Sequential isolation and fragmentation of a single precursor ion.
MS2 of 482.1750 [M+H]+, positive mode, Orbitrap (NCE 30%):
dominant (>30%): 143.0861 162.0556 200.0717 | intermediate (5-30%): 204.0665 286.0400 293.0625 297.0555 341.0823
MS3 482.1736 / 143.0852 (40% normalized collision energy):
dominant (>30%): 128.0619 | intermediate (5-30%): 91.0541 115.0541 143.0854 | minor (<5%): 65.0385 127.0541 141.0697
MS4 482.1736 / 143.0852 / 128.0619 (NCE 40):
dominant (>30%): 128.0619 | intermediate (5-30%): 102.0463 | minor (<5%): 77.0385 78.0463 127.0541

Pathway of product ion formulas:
C25H28N3O5S+, minus C14H17N3O5S gives C11H11+, minus CH3 gives C10H8+
Formula: C25H27N3O5S
Name: N-(3-ETHYL-4-{4-METHOXY-3-[(4-PHENYL-1,2,3,6-TETRAHYDROPYRIDIN-1-YL)SULFONYL]PHENYL}-1,2-OXAZOL-5-YL)ACETAMIDE
Smiles: N(C(C)=O)c1onc(CC)c1-c1ccc(OC)c(S(=O)(=O)N2CC=C(c3ccccc3)CC2)c1
